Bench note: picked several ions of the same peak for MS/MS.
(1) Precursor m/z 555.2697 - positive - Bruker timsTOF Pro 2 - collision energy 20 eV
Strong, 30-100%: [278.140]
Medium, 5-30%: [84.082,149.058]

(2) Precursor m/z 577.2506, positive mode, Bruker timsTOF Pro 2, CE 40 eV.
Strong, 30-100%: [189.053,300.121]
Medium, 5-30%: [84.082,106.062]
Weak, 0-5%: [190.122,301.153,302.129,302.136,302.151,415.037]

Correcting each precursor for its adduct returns 277.1312 from 555.2697 as [2M+H]+; 277.1307 from 577.2506 as [2M+Na]+.
- State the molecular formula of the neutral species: C15H19NO4
- Main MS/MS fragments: from the [2M+Na]+ precursor, 300.121 C15H19NNaO4+, 190.122 C12H16NO+, 106.062 C5H9NNa+, 84.082 C5H10N+
- Structure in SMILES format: COCc1cccc(C(=O)N(C2CC2)C(C)C(=O)O)c1
- So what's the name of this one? 2-{N-cyclopropyl-1-[3-(methoxymethyl)phenyl]formamido}propanoic acid
